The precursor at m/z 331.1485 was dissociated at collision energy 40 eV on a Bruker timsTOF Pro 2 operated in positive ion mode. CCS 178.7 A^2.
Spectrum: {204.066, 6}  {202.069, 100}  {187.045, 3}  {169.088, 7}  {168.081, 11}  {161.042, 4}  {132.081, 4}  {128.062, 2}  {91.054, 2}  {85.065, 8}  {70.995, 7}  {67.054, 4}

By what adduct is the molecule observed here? [M+H]+. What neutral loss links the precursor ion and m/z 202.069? C6H11NO2. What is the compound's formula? C18H22N2O2S. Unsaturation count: 9. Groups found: amide, benzene ring, thiazole. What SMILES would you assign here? O=C(NCc1csc(CCc2ccccc2)n1)C1CCOCC1.
